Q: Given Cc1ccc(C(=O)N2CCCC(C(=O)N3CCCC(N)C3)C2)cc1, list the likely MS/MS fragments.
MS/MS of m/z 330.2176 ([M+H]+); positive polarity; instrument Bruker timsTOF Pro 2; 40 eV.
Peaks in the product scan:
84.0824 (5)
91.0552 (14)
119.0498 (100)
202.1235 (6)
230.1180 (5)
Ion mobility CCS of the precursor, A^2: 180.5
